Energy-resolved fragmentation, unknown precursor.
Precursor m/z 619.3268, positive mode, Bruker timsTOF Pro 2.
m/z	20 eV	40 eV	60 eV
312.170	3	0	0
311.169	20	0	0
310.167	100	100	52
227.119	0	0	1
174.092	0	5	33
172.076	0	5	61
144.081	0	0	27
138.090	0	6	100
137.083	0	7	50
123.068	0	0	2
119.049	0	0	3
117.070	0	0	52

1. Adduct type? [2M+H]+
2. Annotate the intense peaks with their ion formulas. 310.167 C17H20N5O+; 174.092 C11H12NO+; 172.076 C11H10NO+; 144.081 C10H10N+; 137.083 C6H9N4+
3. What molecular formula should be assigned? C17H19N5O
4. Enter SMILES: Cc1ccc(-c2nc(CN3CCn4c(C)nnc4C3)co2)cc1
